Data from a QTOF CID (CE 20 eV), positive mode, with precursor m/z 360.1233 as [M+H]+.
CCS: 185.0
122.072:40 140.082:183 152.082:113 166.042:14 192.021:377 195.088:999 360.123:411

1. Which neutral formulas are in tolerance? C17H18ClN5O2 (+3.1 ppm), C20H14FN5O (-6.2 ppm), C22H18ClN3 (-8.1 ppm); 88 CHNOPSFCl formulas within 10 ppm
2. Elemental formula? C17H18ClN5O2
3. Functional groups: amide, benzene ring, indole, aryl chloride
4. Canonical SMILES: Cn1c(C(=O)NCC2CCOC2c2ncn[nH]2)c(Cl)c2ccccc21
